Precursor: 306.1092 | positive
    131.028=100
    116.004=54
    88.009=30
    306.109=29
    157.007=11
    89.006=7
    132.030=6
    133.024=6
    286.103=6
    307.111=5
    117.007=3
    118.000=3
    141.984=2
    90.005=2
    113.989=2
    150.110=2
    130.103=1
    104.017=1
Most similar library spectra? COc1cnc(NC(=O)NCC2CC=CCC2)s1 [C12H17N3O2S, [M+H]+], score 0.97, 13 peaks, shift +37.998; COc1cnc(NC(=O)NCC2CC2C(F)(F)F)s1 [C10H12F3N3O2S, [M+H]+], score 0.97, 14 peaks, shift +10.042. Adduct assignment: [M+H]+. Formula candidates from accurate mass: C15H19N3S2 (-0.4 ppm), C7H12F5N7O (-1.4 ppm), C11H22ClF2NO2S (-2.8 ppm), C12H17F2N3O2S (+3.2 ppm), C7H15F4N7S (-8.7 ppm); 44 CHNOPSFCl formulas within 10 ppm. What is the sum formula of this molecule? C12H17F2N3O2S. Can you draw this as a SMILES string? COc1cnc(NC(=O)NCCC2CCC(F)(F)C2)s1. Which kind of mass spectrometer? Bruker timsTOF Pro 2. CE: stepped 20/40/60 eV. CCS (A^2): 167.8.
